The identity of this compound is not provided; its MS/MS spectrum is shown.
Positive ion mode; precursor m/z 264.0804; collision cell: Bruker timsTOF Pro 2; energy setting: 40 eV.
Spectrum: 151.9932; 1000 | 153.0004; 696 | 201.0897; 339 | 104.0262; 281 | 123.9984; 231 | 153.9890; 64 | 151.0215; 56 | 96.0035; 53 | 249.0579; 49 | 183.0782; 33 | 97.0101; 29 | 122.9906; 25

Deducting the [M+H]+ adduct from the precursor gives 264.0804 - 1.0073 = 263.0731 Da.
28 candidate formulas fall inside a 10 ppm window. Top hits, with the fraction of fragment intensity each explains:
C12H13N3O2S +1.0 ppm, 100%
C9H14FN3O3S -3.3 ppm, 98%
C9H11F2N3O4 +5.2 ppm, 98%
Assigned: C12H13N3O2S; ppm error +1.0; rings + double bonds 8.
Fragment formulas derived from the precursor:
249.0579 C11H11N3O2S+, loss of a methyl radical (CH3)
201.0897 C11H11N3O+, loss of CH3OS
153.0004 C7H5O2S+, loss of C5H9N3
151.0215 C8H7OS+, loss of C4H7N3O
96.0035 C5H4S+, loss of C7H10N3O2
These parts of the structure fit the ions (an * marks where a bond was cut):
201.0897 *c1ccc(C(=O)Nc2c[nH]nc2C)cc1
153.0004 *C(=O)c1ccc(S(*)=O)cc1
With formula C12H13N3O2S, the structure that explains the spectrum is Cc1n[nH]cc1NC(=O)c1ccc(S(C)=O)cc1.
